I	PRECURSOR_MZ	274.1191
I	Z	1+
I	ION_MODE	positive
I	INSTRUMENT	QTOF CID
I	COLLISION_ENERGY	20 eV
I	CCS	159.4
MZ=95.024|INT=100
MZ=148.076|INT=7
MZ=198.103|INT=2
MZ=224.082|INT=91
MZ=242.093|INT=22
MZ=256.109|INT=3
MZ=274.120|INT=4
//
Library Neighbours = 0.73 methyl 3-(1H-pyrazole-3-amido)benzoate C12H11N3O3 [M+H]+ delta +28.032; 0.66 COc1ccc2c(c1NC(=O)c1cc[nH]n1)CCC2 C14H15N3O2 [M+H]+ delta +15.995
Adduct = [M+H]+
Formula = C14H15N3O3
Fragments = 242.093 C13H12N3O2+; 224.082 C13H10N3O+; 95.024 C4H3N2O+
Smiles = COC(=O)CCc1cccc(NC(=O)c2cc[nH]n2)c1
